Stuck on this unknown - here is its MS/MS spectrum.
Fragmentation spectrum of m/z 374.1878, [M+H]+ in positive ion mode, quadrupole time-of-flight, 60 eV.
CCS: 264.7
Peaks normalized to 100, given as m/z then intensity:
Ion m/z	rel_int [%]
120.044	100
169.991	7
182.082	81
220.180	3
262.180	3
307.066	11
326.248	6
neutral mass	373.1802
formula	C20H24FN3O3
smiles	C(C)(=O)NCc1cc(OC2CCN(CCOc3ccc(F)cc3)C2)ccn1
